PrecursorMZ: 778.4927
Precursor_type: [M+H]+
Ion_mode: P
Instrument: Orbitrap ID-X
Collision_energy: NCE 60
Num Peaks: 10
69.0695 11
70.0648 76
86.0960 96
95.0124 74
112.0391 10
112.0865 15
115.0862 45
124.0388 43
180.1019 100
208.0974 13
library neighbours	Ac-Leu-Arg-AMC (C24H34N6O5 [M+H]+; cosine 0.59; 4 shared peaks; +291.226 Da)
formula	C36H63N11O8
precursor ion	C36H64N11O8+
diagnostic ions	86.0960 = leucine/isoleucine immonium
smiles	CCC(C)C(NC(=O)C(CC(C)C)NC(=O)c1ccco1)C(=O)NCC(=O)NC(CCCN=C(N)N)C(=O)NC(CC(C)C)C(=O)NC(CCCN)C(N)=O
name	2-furoyl-LIGRLO-amide
